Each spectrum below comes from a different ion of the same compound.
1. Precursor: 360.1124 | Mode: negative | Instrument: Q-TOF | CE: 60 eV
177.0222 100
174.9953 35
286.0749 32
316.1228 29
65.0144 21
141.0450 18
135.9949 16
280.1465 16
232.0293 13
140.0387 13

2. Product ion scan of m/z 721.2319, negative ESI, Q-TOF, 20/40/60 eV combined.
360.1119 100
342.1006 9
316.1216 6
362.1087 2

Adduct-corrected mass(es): 361.1197 from 360.1124 as [M-H]-; 361.1196 from 721.2319 as [2M-H]-.
{"formula": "C18H20ClN3O3", "fragments": "from the [2M-H]- precursor, 360.1119 C18H19ClN3O3-, 342.1006 C18H17ClN3O2-, 316.1216 C17H19ClN3O-", "smiles": "c1cc(Cl)ccc1-c1cc(C(=O)N2CCCC(CCC(=O)O)C2)n[nH]1"}
